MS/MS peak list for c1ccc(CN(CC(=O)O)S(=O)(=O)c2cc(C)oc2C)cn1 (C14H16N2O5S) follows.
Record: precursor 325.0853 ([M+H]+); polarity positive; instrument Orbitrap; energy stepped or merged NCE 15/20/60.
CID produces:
big peaks (above 30% of base peak)	93.0570 [C6H7N+] 121.0757 [C7H9N2+] 325.0852 [C14H17N2O5S+]
mid-size peaks (5-30%)	65.0383 [C5H5+] 92.0491 [C6H6N+] 94.0648 [C6H8N+] 119.0601 [C7H7N2+]
small peaks (below 5%)	43.0177 [C2H3O+] 67.0539 [C5H7+] 68.0492 104.0491 [C7H6N+] 107.0601 [C6H7N2+] 159.0106 [C6H7O3S+] 187.0986
